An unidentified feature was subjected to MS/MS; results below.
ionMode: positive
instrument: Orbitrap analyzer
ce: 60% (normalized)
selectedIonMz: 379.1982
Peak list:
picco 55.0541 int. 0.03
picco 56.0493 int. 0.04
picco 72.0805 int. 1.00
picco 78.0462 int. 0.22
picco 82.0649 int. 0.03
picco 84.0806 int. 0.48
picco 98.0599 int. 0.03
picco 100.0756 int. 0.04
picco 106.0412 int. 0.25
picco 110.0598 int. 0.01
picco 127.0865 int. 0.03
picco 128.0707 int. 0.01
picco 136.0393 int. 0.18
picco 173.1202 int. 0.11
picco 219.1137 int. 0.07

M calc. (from [M+H]+): 379.1982 - 1.0073 = 378.1909 Da
32 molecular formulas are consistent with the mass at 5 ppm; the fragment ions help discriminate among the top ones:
C18H26N4O5 +1.6 ppm, 100%
C12H27N8O4P +4.3 ppm, 97%
C16H23FN8O2 -5.0 ppm, 100%
Equal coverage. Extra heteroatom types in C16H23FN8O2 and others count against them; C18H26N4O5 stands (+1.6 ppm, RDBE 8).
Going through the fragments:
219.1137 C12H15N2O2+, loss of C6H12N2O3
136.0393 C7H6NO2+, loss of C11H21N3O3
106.0412 C7H6O+, loss of C11H21N4O4
100.0756 C5H10NO+, loss of C13H17N3O4
84.0806 C5H10N+, loss of C13H17N3O5
82.0649 C5H8N+, loss of C13H19N3O5
78.0462 C6H6+, loss of C12H21N4O5
72.0805 C4H10N+, loss of C14H17N3O5
56.0493 C3H6N+, loss of C15H21N3O5
Fragment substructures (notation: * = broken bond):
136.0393 *Cc1ccc([N+](=O)[O-])cc1
106.0412 *OCc1ccc(*)cc1
100.0756 *C(=O)N1CCCC1
84.0806 *CCCCC(*)N
The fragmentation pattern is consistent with NC(CCCCNC(=O)OCc1ccc([N+](=O)[O-])cc1)C(=O)N1CCCC1, formula C18H26N4O5.
